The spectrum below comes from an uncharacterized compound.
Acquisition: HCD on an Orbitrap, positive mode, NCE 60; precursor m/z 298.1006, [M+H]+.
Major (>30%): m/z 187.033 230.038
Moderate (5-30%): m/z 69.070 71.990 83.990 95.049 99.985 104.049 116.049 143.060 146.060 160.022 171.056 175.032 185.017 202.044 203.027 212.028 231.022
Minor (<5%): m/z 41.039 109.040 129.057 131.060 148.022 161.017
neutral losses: C5H8 (isoprene (C5H8)) to 230.038
formula: C16H15N3OS
smiles: CC(C)=CCn1cnc2c(-c3ccccc3)nsc2c1=O
